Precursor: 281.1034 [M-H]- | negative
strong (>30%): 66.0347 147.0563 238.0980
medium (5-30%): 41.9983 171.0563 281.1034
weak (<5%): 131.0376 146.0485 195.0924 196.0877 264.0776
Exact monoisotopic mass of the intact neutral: 282.1117
Possible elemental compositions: C12H18ClF3N2 (-1.4 ppm), C15H22OS2 (-1.9 ppm), C12H20F2O3S (+2.0 ppm), C15H14N4O2 (-3.5 ppm), C8H19FN6S2 (+3.6 ppm); 14 CHNOPSFCl formulas within 5 ppm
Which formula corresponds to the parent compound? C15H14N4O2
Which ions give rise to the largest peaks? 238.0980 C14H12N3O-, 147.0563 C8H7N2O-, 66.0347 C4H4N-
What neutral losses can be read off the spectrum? CHNO (isocyanic acid) to 238.0980
Predicted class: Organoheterocyclic compounds > Indoles and derivatives > Indolines
Identify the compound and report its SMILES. CC(=C1C(=O)Nc2ccc(NC(N)=O)cc21)c1ccc[nH]1
Instrument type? Orbitrap ID-X, MSn scans merged into one pseudo-MS2
Collision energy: merged NCE 20/30/40/60
